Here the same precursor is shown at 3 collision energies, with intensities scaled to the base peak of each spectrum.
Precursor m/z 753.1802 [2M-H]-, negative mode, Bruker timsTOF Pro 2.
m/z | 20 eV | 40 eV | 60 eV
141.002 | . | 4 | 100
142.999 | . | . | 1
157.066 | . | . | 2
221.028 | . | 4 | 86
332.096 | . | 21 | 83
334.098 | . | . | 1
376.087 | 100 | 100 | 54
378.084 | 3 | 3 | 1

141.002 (C6H5O2S-) becomes the base peak at high energy, while 376.087 (C18H18NO6S-) holds that role at low energy.
Peak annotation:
376.087 C18H18NO6S-, 332.096 C17H18NO4S-, 221.028 C11H9O3S-, 141.002 C6H5O2S-
Chemical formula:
C18H19NO6S
Candidate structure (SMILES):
c1coc(C(=O)N2CCCC(C(=O)O)C2)c1CS(=O)(=O)c1ccccc1
